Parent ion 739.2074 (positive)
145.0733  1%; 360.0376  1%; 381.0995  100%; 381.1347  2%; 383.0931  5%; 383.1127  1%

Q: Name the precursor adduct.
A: [2M+Na]+
Q: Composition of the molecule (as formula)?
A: C19H19ClN2O3
Q: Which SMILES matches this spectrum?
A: O=C(Nc1ccccc1)C1CCN(C(=O)c2ccc(O)c(Cl)c2)CC1
Q: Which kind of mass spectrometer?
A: Bruker timsTOF Pro 2
Q: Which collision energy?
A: 60 eV
Q: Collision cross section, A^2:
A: 256.8
